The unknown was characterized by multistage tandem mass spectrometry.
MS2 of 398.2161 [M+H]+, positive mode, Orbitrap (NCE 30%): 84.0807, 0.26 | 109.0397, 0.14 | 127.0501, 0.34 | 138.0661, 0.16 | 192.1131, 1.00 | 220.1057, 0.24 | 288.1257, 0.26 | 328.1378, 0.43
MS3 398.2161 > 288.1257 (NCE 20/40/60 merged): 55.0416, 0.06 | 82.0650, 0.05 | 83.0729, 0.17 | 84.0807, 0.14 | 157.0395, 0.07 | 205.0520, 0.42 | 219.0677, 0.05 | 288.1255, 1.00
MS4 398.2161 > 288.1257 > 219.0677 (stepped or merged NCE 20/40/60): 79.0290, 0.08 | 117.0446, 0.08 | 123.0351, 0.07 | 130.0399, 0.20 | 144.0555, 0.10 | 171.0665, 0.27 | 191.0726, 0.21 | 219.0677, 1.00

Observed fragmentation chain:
C19H27F3N5O+ -(C5H12F2)-> C14H15FN5O+
1. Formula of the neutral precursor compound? C19H26F3N5O
2. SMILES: CCC(CC)n1nc(C)cc1C(=O)N1CCCC(n2ccc(C(F)(F)F)n2)C1
